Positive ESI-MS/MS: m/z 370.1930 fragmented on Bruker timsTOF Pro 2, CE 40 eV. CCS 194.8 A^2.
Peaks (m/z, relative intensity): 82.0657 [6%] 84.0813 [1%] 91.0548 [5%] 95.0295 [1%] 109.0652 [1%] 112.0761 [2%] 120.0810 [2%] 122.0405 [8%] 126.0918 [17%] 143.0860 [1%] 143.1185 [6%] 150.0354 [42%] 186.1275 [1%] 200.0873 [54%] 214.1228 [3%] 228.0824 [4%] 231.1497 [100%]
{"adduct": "[M+H]+", "neutral_mass": "369.1853", "precursor_ion": "C21H25FN3O2+", "fragments": "231.1497 C14H19N2O+; 200.0873 C13H11FN+; 150.0354 C8H5FNO+; 126.0918 C7H12NO+; 122.0405 C7H5FN+", "formula": "C21H24FN3O2", "rdbe": "11", "groups": "amide; tertiary amine; benzene ring; piperidine; aryl fluoride", "smiles": "NC(=O)CC1CCN(C(C(=O)Nc2ccc(F)cc2)c2ccccc2)CC1"}
